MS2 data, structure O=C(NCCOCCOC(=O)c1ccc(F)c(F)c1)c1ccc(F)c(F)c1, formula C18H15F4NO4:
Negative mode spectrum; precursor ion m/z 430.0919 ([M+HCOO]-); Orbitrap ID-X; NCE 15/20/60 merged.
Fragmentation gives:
ABUNDANT: 157.0092	113.0198. LESS ABUNDANT: 44.9976 [CHO2-]. LOW ABUNDANCE: 384.0839	93.0137.
